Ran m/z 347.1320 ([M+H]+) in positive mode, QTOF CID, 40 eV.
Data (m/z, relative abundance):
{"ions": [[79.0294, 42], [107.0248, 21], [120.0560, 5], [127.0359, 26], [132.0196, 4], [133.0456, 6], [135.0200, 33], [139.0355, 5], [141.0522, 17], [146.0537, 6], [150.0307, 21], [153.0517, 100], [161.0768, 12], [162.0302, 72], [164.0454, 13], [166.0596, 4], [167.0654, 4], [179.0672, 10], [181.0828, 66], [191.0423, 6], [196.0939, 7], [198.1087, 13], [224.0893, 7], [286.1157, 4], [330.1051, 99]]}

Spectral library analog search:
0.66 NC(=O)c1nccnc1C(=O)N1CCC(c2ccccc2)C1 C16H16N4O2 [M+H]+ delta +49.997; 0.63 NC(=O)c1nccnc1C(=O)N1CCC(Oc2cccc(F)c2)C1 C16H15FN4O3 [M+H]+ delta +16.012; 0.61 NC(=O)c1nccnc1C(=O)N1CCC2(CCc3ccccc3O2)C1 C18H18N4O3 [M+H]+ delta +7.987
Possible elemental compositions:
C14H17F3N4O3 (-1.6 ppm), C17H16F2N4O2 (+1.7 ppm), C15H22O9 (-4.8 ppm), C17H25ClFO2P (-5.1 ppm), C12H22F3N2O4P (-6.4 ppm); 81 CHNOPSFCl formulas within 10 ppm
What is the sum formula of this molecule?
C17H16F2N4O2
Major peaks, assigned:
330.1051 C17H14F2N3O2+, 181.0828 C11H11F2+, 162.0302 C7H4N3O2+, 153.0517 C9H7F2+, 150.0307 C6H4N3O2+, 135.0200 C6H3N2O2+, 127.0359 C7H5F2+, 79.0294 C4H3N2+
Observed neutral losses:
H3N (ammonia) to 330.1051
double_bond_equivalents:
11
Structure, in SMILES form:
NC(=O)c1nccnc1C(=O)N1CCC(c2ccc(F)c(F)c2)CC1
